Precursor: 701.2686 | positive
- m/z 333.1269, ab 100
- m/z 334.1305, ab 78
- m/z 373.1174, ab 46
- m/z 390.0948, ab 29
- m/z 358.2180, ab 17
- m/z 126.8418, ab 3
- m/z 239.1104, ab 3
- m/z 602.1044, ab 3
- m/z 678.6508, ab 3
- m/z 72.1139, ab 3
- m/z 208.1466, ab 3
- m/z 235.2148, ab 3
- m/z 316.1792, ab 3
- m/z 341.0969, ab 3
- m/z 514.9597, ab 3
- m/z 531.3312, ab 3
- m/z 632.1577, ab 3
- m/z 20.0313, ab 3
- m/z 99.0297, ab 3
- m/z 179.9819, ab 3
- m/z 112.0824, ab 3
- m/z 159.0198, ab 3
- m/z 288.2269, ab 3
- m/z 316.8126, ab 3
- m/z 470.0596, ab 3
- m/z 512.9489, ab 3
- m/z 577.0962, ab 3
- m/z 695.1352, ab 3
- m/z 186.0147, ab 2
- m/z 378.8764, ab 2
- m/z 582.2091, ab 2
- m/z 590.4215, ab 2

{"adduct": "[2M+H]+", "neutral_mass": "350.1300", "formula": "C17H22N2O4S", "precursor_ion": "C34H45N4O8S2+", "fragments": "333.1269 C17H21N2O3S+", "name": "1-{4-[(3-cyclopropyl-3-hydroxypyrrolidin-1-yl)sulfonyl]phenyl}pyrrolidin-2-one", "smiles": "O=C1CCCN1c1ccc(S(=O)(=O)N2CCC(O)(C3CC3)C2)cc1", "instrument": "Bruker timsTOF Pro 2", "collision_energy": "stepped 20/40/60 eV", "ccs": "269.4"}
